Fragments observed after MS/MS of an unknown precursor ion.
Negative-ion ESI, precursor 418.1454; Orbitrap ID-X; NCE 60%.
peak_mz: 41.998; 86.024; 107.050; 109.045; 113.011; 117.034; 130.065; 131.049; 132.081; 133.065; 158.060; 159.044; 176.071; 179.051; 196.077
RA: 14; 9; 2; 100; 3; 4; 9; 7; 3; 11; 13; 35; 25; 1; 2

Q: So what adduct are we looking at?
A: [M-H]-
Q: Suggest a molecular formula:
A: C25H22FNO4
Q: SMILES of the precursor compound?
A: c1ccc2c(c1)C(COC(=O)NC(C)(Cc1ccccc1F)C(=O)O)c1ccccc1-2
